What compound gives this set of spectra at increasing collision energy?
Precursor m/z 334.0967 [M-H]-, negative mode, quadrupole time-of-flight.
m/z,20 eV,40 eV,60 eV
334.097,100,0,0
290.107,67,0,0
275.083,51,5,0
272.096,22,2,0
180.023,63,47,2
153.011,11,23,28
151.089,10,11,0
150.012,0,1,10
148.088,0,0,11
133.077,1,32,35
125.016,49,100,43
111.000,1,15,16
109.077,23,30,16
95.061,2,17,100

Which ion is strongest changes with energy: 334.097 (C16H17ClN3O3-) at the low end, 95.061 (C5H7N2-) at the high end.
formula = C16H18ClN3O3
smiles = CCc1cc(C(=O)N(CC(=O)O)Cc2ccc(Cl)cc2)n(C)n1
